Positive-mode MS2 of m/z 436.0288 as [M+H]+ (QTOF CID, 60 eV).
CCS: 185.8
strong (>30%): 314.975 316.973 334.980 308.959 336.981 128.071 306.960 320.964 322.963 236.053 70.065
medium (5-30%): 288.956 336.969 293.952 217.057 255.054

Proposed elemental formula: C16H14BrF4N3O2
Assigned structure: O=C(CO)N1CCN(c2cc(C(F)(F)F)nc3c(F)cc(Br)cc23)CC1
